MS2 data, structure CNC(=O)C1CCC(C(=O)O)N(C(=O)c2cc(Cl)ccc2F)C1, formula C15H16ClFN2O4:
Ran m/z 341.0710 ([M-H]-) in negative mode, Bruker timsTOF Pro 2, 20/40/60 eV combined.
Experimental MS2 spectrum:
m/z 128.992=0.526 [C6H3ClF-] 164.999=0.199 166.007=0.509 [C8H5ClNO-] 178.006=0.409 [C9H5ClNO-] 218.038=0.190 [C12H9ClNO-] 220.054=0.124 [C12H11ClNO-] 261.104=0.082 [C14H14FN2O2-] 269.086=0.128 [C13H15ClFN2O-] 277.075=0.982 [C14H14ClN2O2-] 297.081=0.097 [C14H15ClFN2O2-] 321.064=1.000 [C15H14ClN2O4-] 341.071=0.623 [C15H15ClFN2O4-].
